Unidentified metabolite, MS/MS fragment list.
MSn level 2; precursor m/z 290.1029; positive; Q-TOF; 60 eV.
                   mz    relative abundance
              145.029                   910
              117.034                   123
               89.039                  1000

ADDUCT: [M+H]+
FORMULA: C15H15NO5
GROUPS: carboxylic acid; amide; alcohol; benzene ring; piperidine; furan
SMILES: O=C(c1coc2ccccc12)N1CCC(O)(C(=O)O)CC1
